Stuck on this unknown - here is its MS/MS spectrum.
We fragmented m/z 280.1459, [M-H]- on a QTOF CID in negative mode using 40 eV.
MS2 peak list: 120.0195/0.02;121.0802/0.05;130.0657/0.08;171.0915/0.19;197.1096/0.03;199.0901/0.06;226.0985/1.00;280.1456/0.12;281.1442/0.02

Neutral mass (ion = [M-H]-): 280.1459 + 1.0073 = 281.1532 Da.
Formula: C17H19N3O, +1.3 ppm, RDBE 10 (one of 15 candidates at 10 ppm).
Fragment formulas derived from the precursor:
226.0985 C13H12N3O-, loss of C4H6
171.0915 C11H11N2-, loss of C6H7NO
Proposed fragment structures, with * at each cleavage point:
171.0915 *c1cc(-c2ccc(C)cc2C)[nH]n1
Taken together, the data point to Cc1ccc(-c2cc(C(=O)N3CC4(CC4)C3)n[nH]2)c(C)c1 (C17H19N3O).
